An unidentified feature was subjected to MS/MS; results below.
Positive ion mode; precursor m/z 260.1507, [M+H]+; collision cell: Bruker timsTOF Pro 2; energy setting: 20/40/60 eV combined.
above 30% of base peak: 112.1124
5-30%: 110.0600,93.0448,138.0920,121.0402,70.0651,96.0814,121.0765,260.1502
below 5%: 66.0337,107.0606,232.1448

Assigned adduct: [M+H]+. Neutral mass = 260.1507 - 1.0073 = 259.1434 Da.
10 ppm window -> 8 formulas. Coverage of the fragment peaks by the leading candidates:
C13H17N5O +0.4 ppm, 100%
C10H18FN5O2 -4.0 ppm, 91%
C12H21NO5 +5.6 ppm, 76%
C11H22N3O2P -5.9 ppm, 91%
The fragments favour C13H17N5O (+0.4 ppm; RDBE 8).
Product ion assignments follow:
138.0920 C8H12NO+, loss of C5H6N4
112.1124 C7H14N+, loss of C6H4N4O
110.0600 C6H8NO+, loss of C7H10N4
96.0814 C6H10N+, loss of C7H8N4O
70.0651 C4H8N+, loss of C9H10N4O
66.0337 C4H4N+, loss of C9H14N4O
Substructures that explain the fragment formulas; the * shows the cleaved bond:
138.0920 *C(=O)N1CCC(C)CC1C
112.1124 *N1CCC(C)CC1C
Our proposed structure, CC1CCN(C(=O)c2ccc3nnnn3c2)C(C)C1, matches the formula C13H17N5O.
